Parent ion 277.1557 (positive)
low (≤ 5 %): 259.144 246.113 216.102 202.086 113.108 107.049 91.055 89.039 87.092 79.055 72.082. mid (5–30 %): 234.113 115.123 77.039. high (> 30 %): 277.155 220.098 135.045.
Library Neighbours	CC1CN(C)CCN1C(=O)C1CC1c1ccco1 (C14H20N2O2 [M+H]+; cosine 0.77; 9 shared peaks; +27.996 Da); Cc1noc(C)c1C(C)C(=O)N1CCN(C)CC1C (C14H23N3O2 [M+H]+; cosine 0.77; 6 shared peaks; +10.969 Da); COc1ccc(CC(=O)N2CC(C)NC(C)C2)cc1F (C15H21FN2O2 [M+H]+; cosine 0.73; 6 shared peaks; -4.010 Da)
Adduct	[M+H]+
Neutral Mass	276.1474
Formula	C15H20N2O3
Fragments	234.113 C13H16NO3+; 220.098 C12H14NO3+; 135.045 C8H7O2+
Diagnostic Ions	77.039 = phenyl
Rdbe	7
Smiles	CN1CCCN(C(=O)Cc2cccc(C(=O)O)c2)CC1
Instrument	Bruker timsTOF Pro 2
Collision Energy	20/40/60 eV combined
Ccs	156.9
